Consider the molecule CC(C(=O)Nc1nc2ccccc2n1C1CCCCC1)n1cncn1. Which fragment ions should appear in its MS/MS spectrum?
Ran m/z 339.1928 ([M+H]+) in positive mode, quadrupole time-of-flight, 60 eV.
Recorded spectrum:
{92.0497, 6.6} | {118.0529, 5.3} | {119.0607, 34.2} | {133.0636, 2.1} | {133.0766, 7.1} | {134.0718, 11.4} | {143.0611, 2.3} | {160.0875, 100.0}
Ion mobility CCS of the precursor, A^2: 179.6
